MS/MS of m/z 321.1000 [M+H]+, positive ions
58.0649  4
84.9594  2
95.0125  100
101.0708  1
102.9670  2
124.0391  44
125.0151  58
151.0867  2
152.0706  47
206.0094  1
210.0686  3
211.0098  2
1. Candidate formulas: C16H17ClN2O3 (-0.1 ppm), C7H19ClFN6O3P (-0.5 ppm), C15H9FN8 (-2.2 ppm); 33 CHNOPSFCl formulas within 5 ppm
2. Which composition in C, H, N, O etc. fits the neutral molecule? C16H17ClN2O3
3. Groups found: amide, benzene ring, furan, aryl chloride
4. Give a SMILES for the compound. c1cc(CC(=O)NCCCNC(=O)c2ccco2)ccc1Cl
5. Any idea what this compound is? N-(3-{[(4-chlorophenyl)acetyl]amino}propyl)furan-2-carboxamide
6. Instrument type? Orbitrap ID-X
7. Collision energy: NCE 60%
